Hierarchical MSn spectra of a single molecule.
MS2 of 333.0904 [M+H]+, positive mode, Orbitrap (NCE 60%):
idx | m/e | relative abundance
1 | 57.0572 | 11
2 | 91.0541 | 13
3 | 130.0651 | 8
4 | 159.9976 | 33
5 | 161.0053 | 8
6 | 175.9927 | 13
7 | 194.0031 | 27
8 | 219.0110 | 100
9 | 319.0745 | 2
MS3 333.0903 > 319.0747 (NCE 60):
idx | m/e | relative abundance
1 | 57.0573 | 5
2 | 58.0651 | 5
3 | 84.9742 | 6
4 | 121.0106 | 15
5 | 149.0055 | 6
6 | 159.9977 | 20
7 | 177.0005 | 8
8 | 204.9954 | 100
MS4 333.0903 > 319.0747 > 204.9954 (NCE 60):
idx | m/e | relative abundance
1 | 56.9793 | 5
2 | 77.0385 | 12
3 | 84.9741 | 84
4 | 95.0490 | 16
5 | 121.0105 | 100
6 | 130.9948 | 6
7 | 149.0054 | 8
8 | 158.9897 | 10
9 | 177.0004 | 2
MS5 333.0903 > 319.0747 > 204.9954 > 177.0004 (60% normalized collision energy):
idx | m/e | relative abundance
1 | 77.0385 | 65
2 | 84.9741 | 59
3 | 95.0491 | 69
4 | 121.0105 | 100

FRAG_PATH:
C16H17N2O4S+ -(CH2)-> C15H15N2O4S+ -(C5H10N2O)-> C10H5O3S+ -(CO)-> C9H5O2S+
formula	C16H16N2O4S
smiles	COC(=O)c1cccc2sc(C(=O)N3CC(=O)NC(C)C3)cc12
